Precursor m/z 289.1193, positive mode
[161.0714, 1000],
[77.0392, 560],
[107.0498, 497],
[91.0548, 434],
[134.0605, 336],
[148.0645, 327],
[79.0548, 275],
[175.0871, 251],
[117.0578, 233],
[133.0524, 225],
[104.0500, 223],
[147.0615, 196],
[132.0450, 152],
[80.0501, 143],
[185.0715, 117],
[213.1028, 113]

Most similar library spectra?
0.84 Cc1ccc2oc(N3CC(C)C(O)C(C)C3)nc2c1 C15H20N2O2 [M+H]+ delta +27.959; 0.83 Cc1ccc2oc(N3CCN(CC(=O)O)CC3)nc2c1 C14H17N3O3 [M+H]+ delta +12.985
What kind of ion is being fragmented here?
[M+H]+
Which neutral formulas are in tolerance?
C12H23ClF2OS (-2.1 ppm), C15H16N2O4 (+3.5 ppm), C9H17N6O3P (+7.1 ppm); 37 CHNOPSFCl formulas within 10 ppm
Determine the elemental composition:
C15H16N2O4
What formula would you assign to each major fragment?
161.0714 C9H9N2O+; 107.0498 C7H7O+; 77.0392 C6H5+
Diagnostic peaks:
77.0392 = phenyl
Functional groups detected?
carboxylic acid; benzene ring; pyrrolidine
Connectivity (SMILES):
C12(C(=O)O)COCC1CN(c1nc3cccc(C)c3o1)C2
Instrument:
Bruker timsTOF Pro 2
CE:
60 eV
